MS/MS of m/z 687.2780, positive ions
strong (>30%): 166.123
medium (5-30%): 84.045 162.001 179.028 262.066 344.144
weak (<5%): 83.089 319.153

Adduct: [2M+H]+
Formula: C18H21N3O2S
Groups: amide; lactam; pyridine; thiophene
Smiles: O=C(NC1CC(=O)N(C2CCCCC2)C1)c1cnc2ccsc2c1
Name: N-(1-cyclohexyl-5-oxopyrrolidin-3-yl)thieno[3,2-b]pyridine-6-carboxamide
Instrument: Bruker timsTOF Pro 2
Collision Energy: 60 eV
Ccs: 259.4
